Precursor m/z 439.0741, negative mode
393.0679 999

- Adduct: [M+HCOO]-
- Exact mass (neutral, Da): 394.0754
- Candidate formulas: C10H19N8O3PS2 (0.0 ppm), C13H16F2N4O6S (+0.1 ppm), C17H17ClFN4O2P (-0.7 ppm), C18H19ClN2O4S (+1.2 ppm), C15H17ClF6O3 (-2.9 ppm); 104 CHNOPSFCl formulas within 5 ppm
- Empirical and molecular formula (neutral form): C18H19ClN2O4S
- From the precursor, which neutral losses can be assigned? CH2O2 (formic acid from the adduct) to 393.0679
- Elucidated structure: Cc1cccc(OCC(=O)Nc2ccc(Cl)c(N3CCCS3(=O)=O)c2)c1
- Instrument: Orbitrap ID-X
- Energy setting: NCE 15
